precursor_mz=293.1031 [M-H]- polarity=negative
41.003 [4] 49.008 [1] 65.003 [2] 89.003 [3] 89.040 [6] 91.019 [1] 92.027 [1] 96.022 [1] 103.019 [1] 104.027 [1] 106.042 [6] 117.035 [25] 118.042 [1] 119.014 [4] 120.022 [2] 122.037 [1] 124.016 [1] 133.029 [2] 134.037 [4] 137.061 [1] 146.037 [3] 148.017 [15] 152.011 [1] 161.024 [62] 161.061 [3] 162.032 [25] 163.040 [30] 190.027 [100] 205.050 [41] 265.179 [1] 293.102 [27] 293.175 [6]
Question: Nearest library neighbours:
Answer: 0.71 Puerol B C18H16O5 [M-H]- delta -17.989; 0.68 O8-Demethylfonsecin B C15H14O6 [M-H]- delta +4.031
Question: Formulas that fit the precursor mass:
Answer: C15H18O6 (+0.1 ppm), C13H20F2O3S (+0.9 ppm), C8H18N6O4S (-2.2 ppm), C14H13F3N4 (+3.9 ppm), C12H10N10 (+4.7 ppm); 18 CHNOPSFCl formulas within 5 ppm
Question: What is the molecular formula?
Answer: C15H18O6
Question: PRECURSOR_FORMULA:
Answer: C15H17O6-
Question: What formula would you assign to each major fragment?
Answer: 205.050 C11H9O4-, 190.027 C10H6O4-, 163.040 C9H7O3-, 162.032 C9H6O3-, 161.024 C9H5O3-
Question: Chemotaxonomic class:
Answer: Phenylpropanoids and polyketides / Isocoumarins and derivatives
Question: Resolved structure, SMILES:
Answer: COc1cc(O)c2c(=O)oc(CC(O)CC(C)O)cc2c1
Question: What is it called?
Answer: 3-(2,4-dihydroxypentyl)-8-hydroxy-6-methoxyisochromen-1-one
Question: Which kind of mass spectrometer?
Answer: Orbitrap ID-X, MSn scans merged into one pseudo-MS2
Question: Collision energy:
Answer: stepped or merged NCE 20/40/45/60
